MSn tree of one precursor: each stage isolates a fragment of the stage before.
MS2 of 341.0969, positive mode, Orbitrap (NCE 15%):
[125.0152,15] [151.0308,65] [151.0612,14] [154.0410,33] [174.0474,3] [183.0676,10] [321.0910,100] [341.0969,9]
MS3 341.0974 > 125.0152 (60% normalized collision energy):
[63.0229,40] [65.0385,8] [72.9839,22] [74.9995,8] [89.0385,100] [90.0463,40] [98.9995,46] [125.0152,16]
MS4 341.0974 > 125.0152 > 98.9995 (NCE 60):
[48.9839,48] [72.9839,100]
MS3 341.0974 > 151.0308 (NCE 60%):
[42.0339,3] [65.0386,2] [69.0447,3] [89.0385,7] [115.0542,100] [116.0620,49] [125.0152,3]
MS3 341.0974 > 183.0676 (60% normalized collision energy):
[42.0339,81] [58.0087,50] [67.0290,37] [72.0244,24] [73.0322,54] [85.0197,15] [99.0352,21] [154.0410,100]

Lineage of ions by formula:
C15H16ClF2N4O+ -(C8H10F2N4O)-> C7H6Cl+ -(C2H2)-> C5H4Cl+
C15H16ClF2N4O+ -(C6H8F2N4O)-> C9H8Cl+
C15H16ClF2N4O+ -(C8H8ClF)-> C7H8FN4O+
1. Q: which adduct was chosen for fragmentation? [M+H]+
2. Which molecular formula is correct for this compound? C15H15ClF2N4O
3. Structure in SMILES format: Cn1ncc(NC(=O)N2CC(c3ccc(Cl)cc3)C2)c1C(F)F
